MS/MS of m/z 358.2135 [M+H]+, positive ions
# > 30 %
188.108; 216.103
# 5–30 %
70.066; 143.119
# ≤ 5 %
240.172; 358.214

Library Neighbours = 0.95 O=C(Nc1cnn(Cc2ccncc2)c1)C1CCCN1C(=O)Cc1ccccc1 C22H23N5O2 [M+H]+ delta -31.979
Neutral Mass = 357.2052
Formula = C20H27N3O3
Precursor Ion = C20H28N3O3+
Fragments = 216.103 C13H14NO2+; 188.108 C12H14NO+; 143.119 C7H15N2O+; 70.066 C4H8N+
Diagnostic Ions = 70.066 = pyrrolinium (proline/pyrrolidine immonium)
Smiles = NC(=O)CC1CCN(C(=O)C2CCCN2C(=O)Cc2ccccc2)CC1
Name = 2-{1-[1-(2-phenylacetyl)pyrrolidine-2-carbonyl]piperidin-4-yl}acetamide
Instrument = Bruker timsTOF Pro 2
Collision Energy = 20 eV
Ccs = 179.7
